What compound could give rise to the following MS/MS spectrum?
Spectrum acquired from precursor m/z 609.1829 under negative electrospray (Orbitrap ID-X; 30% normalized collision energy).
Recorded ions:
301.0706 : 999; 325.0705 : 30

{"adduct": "[M-H]-", "neutral_mass": "610.1898", "precursor_ion": "C28H33O15-", "fragments": "325.0705 C18H13O6-, 301.0706 C16H13O6-", "formula": "C28H34O15", "rdbe": "12", "class": "Flavonoid glycosides", "np_class": "Shikimates and Phenylpropanoids; Flavonoids; Flavanones", "groups": "ketone; phenol; alcohol; methoxy; glycoside; benzene ring", "name": "hesperidin", "smiles": "COc1ccc(C2CC(=O)c3c(O)cc(OC4OC(COC5OC(C)C(O)C(O)C5O)C(O)C(O)C4O)cc3O2)cc1O", "main_family": "Rutaceae"}
